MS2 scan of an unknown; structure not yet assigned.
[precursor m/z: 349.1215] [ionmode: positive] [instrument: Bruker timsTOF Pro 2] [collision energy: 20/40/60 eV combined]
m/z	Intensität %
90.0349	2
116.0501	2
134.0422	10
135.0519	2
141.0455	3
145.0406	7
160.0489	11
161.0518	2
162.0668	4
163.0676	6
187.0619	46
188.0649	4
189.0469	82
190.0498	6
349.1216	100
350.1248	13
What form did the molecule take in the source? [M+H]+
What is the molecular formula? C18H13FN6O
SMILES: O=C(Nc1ccc(-c2nnc[nH]2)cc1)c1ccn(-c2ccccc2F)n1
